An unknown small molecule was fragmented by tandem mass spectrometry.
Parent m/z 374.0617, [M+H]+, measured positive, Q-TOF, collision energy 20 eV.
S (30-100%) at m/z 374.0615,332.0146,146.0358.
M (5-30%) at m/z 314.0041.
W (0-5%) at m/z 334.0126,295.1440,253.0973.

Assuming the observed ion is [M+H]+, M is 374.0617 - 1.0073 = 373.0544 Da.
The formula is C16H16BrN5O (+1.6 ppm, RDBE 11).
Fragment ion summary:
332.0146 C13H11BrN5O+, loss of propene (C3H6)
314.0041 C13H9BrN5+, loss of C3H8O
146.0358 C7H4N3O+, loss of C9H13BrN2
Annotation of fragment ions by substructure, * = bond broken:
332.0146 *Nc1ccc(Br)cc1NC(=O)c1ccc2nncn2c1
146.0358 *C(=O)c1ccc2nncn2c1
ID: CC(C)Nc1ccc(Br)cc1NC(=O)c1ccc2nncn2c1  FORMULA: C16H16BrN5O
